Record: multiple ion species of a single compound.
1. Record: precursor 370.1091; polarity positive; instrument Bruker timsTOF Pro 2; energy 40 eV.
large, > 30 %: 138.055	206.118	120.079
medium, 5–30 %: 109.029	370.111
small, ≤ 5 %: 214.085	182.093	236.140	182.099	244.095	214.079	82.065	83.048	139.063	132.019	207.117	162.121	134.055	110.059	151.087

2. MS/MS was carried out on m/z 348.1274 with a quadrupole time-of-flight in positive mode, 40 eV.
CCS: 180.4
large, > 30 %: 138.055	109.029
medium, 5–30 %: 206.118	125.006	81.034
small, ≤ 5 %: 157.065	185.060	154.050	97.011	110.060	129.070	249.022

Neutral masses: 347.1199 from 370.1091 as [M+Na]+, 347.1201 from 348.1274 as [M+H]+.
Q: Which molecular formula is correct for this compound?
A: C18H21NO4S
Q: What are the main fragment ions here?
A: from the [M+H]+ precursor, 206.118 C12H16NO2+; 138.055 C7H8NO2+; 125.006 C6H5OS+; 109.029 C6H5O2+; 81.034 C5H5O+
Q: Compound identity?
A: 3-[(benzenesulfonyl)methyl]-N-cyclopentyl-N-methylfuran-2-carboxamide
Q: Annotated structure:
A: CN(C(=O)c1occc1CS(=O)(=O)c1ccccc1)C1CCCC1
